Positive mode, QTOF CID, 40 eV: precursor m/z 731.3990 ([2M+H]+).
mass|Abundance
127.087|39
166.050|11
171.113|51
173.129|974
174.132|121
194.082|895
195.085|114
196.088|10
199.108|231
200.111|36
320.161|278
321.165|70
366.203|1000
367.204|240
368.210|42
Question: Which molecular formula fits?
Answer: C18H27N3O5
Question: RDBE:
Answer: 7
Question: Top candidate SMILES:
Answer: c1(C)[nH]c(C(=O)N2CCCN(C(=O)OCC)CC2)c(C)c1C(=O)OCC
